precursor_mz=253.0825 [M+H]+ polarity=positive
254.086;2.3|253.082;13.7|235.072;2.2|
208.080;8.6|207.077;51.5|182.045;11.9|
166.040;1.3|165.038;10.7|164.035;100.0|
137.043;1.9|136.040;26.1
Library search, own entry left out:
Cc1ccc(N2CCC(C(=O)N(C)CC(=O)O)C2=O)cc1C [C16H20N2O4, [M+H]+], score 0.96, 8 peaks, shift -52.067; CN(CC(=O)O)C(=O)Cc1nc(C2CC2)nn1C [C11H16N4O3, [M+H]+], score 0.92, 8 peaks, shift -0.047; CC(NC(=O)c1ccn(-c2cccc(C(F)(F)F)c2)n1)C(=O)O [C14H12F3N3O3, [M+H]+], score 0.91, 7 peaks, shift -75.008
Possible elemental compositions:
C10H18FO2PS (+1.2 ppm), C11H12N2O5 (+2.4 ppm), C6H13ClN6O3 (+5.8 ppm), C6H12F4N2O4 (+7.6 ppm); 22 CHNOPSFCl formulas within 10 ppm
Formula:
C11H12N2O5
Annotated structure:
c1cc2c(nc1C(=O)NC(C)C(=O)O)OCCO2
MS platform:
Bruker timsTOF Pro 2
Which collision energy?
20 eV
Collision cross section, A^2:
154.4
